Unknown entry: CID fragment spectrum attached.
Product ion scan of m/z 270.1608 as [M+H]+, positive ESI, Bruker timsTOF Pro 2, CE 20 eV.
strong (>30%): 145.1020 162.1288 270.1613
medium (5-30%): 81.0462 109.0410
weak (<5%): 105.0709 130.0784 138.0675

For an [M+H]+ ion, the uncharged species has mass 270.1608 - 1.0073 = 269.1535 Da.
Within 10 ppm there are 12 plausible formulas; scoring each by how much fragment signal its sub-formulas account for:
C13H20FN3O2 -1.6 ppm, 100%
C16H19N3O +2.6 ppm, 100%
C14H24NO2P -3.5 ppm, 100%
Tied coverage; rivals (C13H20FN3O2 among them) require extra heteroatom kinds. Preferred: C16H19N3O, +2.6 ppm, RDBE 9.
The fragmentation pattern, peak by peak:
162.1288 C11H16N+, loss of C5H4N2O
145.1020 C11H13+, loss of C5H7N3O
109.0410 C5H5N2O+, loss of C11H15N
81.0462 C4H5N2+, loss of C12H15NO
Candidate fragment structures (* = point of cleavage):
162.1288 *N1CC(Cc2cccc(C)c2)C1
145.1020 *CC(C*)Cc1cccc(C)c1
109.0410 *C(=O)Cc1ccn[nH]1
81.0462 *Cc1ccn[nH]1
Identified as Cc1cccc(CC2CN(C(=O)Cc3ccn[nH]3)C2)c1 (molecular formula C16H19N3O).
